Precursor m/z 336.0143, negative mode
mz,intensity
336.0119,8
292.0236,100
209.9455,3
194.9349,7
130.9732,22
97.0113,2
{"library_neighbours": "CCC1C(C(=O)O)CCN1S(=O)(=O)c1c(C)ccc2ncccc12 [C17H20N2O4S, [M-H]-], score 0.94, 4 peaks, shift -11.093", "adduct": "[M-H]-", "formula": "C12H16ClNO4S2", "groups": "carboxylic acid; sulfonamide; pyrrolidine; thiophene; aryl chloride", "smiles": "CCC1C(C(=O)O)CCN1S(=O)(=O)c1cc(C)c(Cl)s1", "instrument": "Bruker timsTOF Pro 2", "collision_energy": "stepped 20/40/60 eV", "ccs": "176.3"}
